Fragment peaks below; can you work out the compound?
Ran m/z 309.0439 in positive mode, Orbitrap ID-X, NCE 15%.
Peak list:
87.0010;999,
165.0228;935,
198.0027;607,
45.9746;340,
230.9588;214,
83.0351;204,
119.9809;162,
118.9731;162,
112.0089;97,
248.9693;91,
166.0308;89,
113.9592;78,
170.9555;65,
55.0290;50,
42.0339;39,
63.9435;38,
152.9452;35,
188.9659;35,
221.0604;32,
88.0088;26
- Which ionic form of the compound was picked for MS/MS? [M+H]+
- Empirical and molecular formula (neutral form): C8H8N10S2
- SMILES: Cn1nnnc1Sc1ccc(Sc2nnnn2C)nn1
